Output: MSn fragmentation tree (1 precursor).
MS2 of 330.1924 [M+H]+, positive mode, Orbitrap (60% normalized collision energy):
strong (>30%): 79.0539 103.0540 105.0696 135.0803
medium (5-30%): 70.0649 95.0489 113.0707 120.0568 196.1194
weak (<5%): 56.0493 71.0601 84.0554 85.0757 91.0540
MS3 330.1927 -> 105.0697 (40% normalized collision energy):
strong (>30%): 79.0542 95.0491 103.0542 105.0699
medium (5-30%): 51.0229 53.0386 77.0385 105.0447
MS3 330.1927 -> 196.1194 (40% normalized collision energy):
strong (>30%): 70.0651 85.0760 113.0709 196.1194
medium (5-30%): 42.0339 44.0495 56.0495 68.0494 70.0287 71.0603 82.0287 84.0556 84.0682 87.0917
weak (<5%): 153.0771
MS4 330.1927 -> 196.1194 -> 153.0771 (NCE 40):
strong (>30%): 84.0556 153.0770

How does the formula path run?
C17H24N5O2+ -(C9H15N5O2)-> C8H9+
C17H24N5O2+ -(C9H10O)-> C8H14N5O+ -(C2H5N)-> C6H9N4O+
formula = C17H23N5O2
smiles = COc1cccc(C(C)N2CCN(C(=O)c3cnnn3C)CC2)c1
